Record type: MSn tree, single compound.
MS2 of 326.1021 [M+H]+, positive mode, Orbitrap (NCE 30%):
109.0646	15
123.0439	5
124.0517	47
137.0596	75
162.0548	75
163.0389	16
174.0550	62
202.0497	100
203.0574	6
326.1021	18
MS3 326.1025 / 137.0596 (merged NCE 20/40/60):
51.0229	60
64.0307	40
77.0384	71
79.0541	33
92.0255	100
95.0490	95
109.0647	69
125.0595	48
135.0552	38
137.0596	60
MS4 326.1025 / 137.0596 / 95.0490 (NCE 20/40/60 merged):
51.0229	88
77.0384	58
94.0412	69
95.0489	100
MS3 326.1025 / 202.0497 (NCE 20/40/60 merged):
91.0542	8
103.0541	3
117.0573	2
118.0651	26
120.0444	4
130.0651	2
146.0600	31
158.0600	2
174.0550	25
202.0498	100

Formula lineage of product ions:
C18H16NO5+, minus C10H7NO3 gives C8H9O2+, minus C2H2O gives C6H7O+
C18H16NO5+, minus C7H8O2 gives C11H8NO3+
Anyone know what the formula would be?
C18H15NO5
Elucidated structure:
COc1ccc(OCC(=O)Nc2cc(=O)oc3ccccc23)cc1
